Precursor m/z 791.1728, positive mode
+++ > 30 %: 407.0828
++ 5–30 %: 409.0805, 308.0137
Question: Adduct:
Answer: [2M+Na]+
Question: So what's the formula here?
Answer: C15H20N4O4S2
Question: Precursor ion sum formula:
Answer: C30H40N8NaO8S4+
Question: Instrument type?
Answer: Bruker timsTOF Pro 2
Question: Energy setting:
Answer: stepped 20/40/60 eV
Question: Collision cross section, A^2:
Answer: 259.0
